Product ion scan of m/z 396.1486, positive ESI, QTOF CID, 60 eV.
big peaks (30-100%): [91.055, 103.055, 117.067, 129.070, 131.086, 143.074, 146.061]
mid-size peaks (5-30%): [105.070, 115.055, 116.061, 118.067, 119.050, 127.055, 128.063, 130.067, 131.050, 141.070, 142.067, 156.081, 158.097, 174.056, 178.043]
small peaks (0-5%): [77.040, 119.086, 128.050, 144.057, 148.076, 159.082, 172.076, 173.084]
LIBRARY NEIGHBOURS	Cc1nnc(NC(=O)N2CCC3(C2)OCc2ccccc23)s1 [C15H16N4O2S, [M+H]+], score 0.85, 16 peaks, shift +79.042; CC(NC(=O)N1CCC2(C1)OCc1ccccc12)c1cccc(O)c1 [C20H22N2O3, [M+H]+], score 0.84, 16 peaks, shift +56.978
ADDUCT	[M+H]+
CANDIDATE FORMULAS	C22H22ClN3O2 (+3.2 ppm), C20H18FN5O3 (+4.9 ppm), C17H31ClNO3PS (-9.5 ppm); 130 CHNOPSFCl formulas within 10 ppm
FORMULA	C22H22ClN3O2
FRAGMENTS	158.097 C11H12N+, 146.061 C9H8NO+, 143.074 C10H9N+, 131.086 C10H11+, 129.070 C10H9+, 115.055 C9H7+, 103.055 C8H7+, 91.055 C7H7+
DIAGNOSTIC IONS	130.067 = indolylmethyl (quinolinium), 91.055 = benzyl/tropylium
SMILES	O=C(NCCc1c[nH]c2cc(Cl)ccc12)N1CCC2(C1)OCc1ccccc12
